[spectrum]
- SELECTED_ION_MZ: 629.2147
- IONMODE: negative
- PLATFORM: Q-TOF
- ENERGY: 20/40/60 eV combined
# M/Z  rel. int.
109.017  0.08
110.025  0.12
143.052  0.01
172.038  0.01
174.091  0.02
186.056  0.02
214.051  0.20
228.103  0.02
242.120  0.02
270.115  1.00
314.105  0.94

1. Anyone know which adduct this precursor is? [2M-H]-
2. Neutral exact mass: 315.1107
3. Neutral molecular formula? C17H17NO5
4. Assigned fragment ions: 314.105 C17H16NO5-, 270.115 C16H16NO3-, 214.051 C12H8NO3-, 110.025 C5H4NO2-, 109.017 C5H3NO2-
5. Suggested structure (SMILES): o1c(C(=O)O)ccc1C(=O)NC1CC(C)(C)Oc2ccccc21
